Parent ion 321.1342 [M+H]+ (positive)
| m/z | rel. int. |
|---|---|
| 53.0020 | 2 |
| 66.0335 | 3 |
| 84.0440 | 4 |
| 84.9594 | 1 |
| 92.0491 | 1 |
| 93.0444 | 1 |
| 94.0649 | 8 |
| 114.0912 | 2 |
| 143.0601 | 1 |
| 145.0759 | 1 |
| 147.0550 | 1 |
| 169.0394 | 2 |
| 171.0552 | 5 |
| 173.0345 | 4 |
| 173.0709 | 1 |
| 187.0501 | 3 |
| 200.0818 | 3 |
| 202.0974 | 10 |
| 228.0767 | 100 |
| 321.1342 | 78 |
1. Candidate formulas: C14H21FO7 (-0.6 ppm), C10H17F5N4O2 (-0.8 ppm), C18H16N4O2 (-1.3 ppm), C8H22F2N6OS2 (+1.5 ppm), C11H13FN10O (+3.6 ppm); 26 CHNOPSFCl formulas within 5 ppm
2. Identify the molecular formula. C18H16N4O2
3. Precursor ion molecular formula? C18H17N4O2+
4. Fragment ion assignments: 228.0767 C12H10N3O2+, 202.0974 C11H12N3O+, 94.0649 C6H8N+
5. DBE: 13
6. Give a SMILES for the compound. Cn1nc(-c2cccc(NC(=O)Nc3ccccc3)c2)ccc1=O
7. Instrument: Orbitrap ID-X
8. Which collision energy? stepped or merged NCE 20/45/60
